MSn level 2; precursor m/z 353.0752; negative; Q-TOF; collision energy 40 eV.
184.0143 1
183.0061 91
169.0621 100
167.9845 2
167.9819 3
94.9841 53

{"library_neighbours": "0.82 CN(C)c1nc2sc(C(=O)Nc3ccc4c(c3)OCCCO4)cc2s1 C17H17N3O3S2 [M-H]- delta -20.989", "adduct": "[M-H]-", "formula": "C14H18N4O3S2", "fragments": "183.0061 C7H7N2S2-; 169.0621 C7H9N2O3-", "groups": "amide; thiophene; thiazole", "smiles": "CN(C)c1nc2sc(C(=O)NC3(C(N)=O)CCOCC3)cc2s1", "name": "N-(4-carbamoyloxan-4-yl)-2-(dimethylamino)thieno[2,3-d][1,3]thiazole-5-carboxamide"}
